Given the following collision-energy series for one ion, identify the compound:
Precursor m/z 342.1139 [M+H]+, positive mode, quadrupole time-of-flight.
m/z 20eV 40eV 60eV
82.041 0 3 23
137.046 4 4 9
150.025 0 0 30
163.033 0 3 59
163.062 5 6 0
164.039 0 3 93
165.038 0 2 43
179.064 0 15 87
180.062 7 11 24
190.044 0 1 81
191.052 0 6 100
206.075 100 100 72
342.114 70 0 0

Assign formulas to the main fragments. 206.075 C10H12N3S+, 190.044 C9H8N3S+, 163.033 C8H7N2S+, 150.025 C7H6N2S+
Predicted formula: C15H15N7OS
SMILES: n1nc(C(C)Nc2ncnc3sc(CC)cc23)n2cc[nH]c(=O)c12
